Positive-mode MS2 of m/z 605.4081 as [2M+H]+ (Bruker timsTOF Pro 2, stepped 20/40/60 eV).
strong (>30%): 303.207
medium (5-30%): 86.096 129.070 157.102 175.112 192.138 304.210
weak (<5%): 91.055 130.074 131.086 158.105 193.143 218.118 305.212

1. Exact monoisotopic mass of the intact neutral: 302.1994
2. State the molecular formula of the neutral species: C18H26N2O2
3. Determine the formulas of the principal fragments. 303.207 C18H27N2O2+; 192.138 C12H18NO+; 175.112 C12H15O+; 157.102 C12H13+; 131.086 C10H11+; 129.070 C10H9+; 91.055 C7H7+; 86.096 C5H12N+
4. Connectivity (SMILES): c1ccccc1C1(CNC(=O)NCC2CCC2)CCOCC1
